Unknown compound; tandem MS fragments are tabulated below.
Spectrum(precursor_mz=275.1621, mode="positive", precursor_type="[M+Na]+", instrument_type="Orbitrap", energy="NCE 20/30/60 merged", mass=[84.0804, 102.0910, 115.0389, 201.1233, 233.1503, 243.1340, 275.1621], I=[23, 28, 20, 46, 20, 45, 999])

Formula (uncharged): C15H24O3
Groups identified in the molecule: carboxylic acid; ketone
Propose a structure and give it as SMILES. C(C)(C)C(C=CC(=C)CCC(C)=O)CCC(=O)O
